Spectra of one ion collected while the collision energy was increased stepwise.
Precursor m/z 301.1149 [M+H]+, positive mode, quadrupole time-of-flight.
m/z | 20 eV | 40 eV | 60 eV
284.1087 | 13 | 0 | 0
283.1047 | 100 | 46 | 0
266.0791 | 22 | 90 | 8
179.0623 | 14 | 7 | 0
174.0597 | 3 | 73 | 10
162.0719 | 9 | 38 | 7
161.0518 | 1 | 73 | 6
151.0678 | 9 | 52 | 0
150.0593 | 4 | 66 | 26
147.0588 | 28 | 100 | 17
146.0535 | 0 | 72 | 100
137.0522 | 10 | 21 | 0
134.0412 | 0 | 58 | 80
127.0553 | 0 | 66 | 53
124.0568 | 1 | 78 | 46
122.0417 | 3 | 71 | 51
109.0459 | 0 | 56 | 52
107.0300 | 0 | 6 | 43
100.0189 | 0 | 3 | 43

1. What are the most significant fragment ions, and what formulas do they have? 283.1047 C17H13F2N2+, 266.0791 C17H10F2N+, 179.0623 C9H8FN2O+, 162.0719 C10H9FN+, 150.0593 C8H7FN2+, 147.0588 C10H8F+
2. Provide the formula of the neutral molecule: C17H14F2N2O
3. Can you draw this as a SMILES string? C(#N)c1c(F)cccc1N1CC(O)CC1c1cccc(F)c1
